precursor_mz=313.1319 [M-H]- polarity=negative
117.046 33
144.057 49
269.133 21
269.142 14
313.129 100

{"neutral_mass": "314.1379", "formula": "C16H18N4O3", "precursor_ion": "C16H17N4O3-", "fragments": "269.142 C15H17N4O-, 144.057 C8H6N3-", "rdbe": "10", "groups": "carboxylic acid; amide; benzene ring; piperidine", "smiles": "CC1(C(=O)O)CCCN(C(=O)c2ncn(-c3ccccc3)n2)C1", "instrument": "Bruker timsTOF Pro 2", "collision_energy": "20/40/60 eV combined", "ccs": "184.5"}
